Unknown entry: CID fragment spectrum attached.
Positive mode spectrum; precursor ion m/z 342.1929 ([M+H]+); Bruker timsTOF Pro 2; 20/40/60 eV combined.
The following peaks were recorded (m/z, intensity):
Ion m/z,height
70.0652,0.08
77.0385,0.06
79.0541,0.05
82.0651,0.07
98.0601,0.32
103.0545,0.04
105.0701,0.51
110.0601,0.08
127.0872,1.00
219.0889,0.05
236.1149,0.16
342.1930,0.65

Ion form [M+H]+; neutral M computed as 342.1929 - 1.0073 = 341.1856.
Got 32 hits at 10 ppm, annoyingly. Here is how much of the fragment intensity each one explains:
C18H23N5O2 +1.3 ppm, 100%
C15H24FN5O3 -2.0 ppm, 100%
C16H28N3O3P -3.5 ppm, 93%
C15H27N5O2S -8.6 ppm, 98%
Candidate C18H23N5O2 preferred (+1.3 ppm, RDBE 10); candidates such as C15H24FN5O3 achieve the same coverage only with more heteroatom kinds.
Taking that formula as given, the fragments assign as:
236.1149 C10H14N5O2+, loss of C8H10
127.0872 C6H11N2O+, loss of C12H13N3O
110.0601 C6H8NO+, loss of C12H16N4O
105.0701 C8H9+, loss of C10H15N5O2
98.0601 C5H8NO+, loss of C13H16N4O
82.0651 C5H8N+, loss of C13H16N4O2
70.0652 C4H8N+, loss of C14H16N4O2; pyrrolinium (proline/pyrrolidine immonium)
Structural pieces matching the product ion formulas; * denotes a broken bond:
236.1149 *n1[nH]ccc1=NC(=O)CN1CCC(C(N)=O)C1
127.0872 *CN1CCC(C(N)=O)C1
105.0701 *Cc1cccc(C)c1
82.0651 *CN1CCC(*)C1
With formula C18H23N5O2, the structure that explains the spectrum is O=C(N)C1CCN(CC(=O)N=c2cc[nH]n2Cc2cccc(C)c2)C1.
